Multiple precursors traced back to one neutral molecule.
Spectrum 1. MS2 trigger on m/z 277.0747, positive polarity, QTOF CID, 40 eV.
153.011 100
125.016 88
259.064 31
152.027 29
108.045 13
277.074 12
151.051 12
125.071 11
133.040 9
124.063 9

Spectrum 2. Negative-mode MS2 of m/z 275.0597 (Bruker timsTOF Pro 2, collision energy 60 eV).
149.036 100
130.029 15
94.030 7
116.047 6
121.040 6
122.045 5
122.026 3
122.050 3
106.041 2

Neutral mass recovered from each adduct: 276.0674 from 277.0747 as [M+H]+; 276.0670 from 275.0597 as [M-H]-.
Question: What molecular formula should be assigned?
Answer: C14H13ClN2O2
Question: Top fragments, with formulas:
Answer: from the [M+H]+ precursor, 259.064 C14H12ClN2O+, 153.011 C8H6ClO+, 152.027 C8H7ClN+, 125.016 C7H6Cl+, 108.045 C6H6NO+
Question: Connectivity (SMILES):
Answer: Cc1c(Cl)cccc1C(=O)Nc1c[nH]c(=O)c(C)c1
